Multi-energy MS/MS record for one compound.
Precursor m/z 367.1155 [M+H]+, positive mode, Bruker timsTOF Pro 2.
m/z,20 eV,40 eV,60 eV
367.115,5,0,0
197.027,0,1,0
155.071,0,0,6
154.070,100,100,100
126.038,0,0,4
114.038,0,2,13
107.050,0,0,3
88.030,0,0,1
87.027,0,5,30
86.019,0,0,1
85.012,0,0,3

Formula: C17H22N2O3S2
Smiles: Cc1ccc(S(C)(=O)=O)cc1C(=O)NC(C)(C)c1nc(C)c(C)s1
